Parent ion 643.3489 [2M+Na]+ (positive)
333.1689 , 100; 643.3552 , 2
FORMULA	C18H22N4O
PRECURSOR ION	C36H44N8NaO2+
INSTRUMENT	Bruker timsTOF Pro 2
COLLISION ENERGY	20 eV
CCS	243.5
